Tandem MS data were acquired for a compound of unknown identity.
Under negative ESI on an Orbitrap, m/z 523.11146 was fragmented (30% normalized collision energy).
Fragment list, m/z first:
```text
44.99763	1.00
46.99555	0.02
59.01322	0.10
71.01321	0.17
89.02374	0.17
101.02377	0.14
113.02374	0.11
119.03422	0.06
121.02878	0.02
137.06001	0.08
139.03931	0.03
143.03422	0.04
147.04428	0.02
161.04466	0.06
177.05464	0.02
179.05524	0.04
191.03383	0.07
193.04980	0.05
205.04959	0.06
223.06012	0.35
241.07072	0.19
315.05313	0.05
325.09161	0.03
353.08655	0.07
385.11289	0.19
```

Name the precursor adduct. [M+HCOO]-. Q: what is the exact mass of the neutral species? 478.1145. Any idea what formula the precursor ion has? C20H27O14S-. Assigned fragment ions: 385.11289 C17H21O10-, 241.07072 C11H13O6-, 223.06012 C11H11O5-, 89.02374 C3H5O3-, 44.99763 CHO2-. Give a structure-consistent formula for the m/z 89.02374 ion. C3H5O3-. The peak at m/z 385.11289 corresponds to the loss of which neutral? C3H6O4S. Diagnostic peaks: 113.02374 = hexuronic-acid or hexose ring fragment; 59.01322 = acetate or sugar cross-ring ion. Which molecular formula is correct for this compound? C19H26O12S. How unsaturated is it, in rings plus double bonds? 7. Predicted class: Prenol lipids. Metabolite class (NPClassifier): Terpenoids; Monoterpenoids; Iridoids monoterpenoids. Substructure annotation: ester, alcohol, methoxy, thioether, glycoside. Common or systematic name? Paederosidic acid methyl ester. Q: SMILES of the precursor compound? COC(=O)C1=COC(OC2OC(CO)C(O)C(O)C2O)C2C(COC(=O)SC)=CC(O)C12.
